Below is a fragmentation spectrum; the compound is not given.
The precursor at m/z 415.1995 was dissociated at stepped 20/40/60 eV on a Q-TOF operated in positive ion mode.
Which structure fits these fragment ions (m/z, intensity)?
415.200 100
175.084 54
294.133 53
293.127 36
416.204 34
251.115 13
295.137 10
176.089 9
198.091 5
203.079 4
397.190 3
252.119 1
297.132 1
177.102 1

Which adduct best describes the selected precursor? [M+Na]+. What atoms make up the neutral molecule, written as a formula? C24H28N2O3. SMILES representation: C(Oc1ccccc1CC)(C(=O)N1CCCC2(CNC(=O)C2)C1)c1ccccc1.
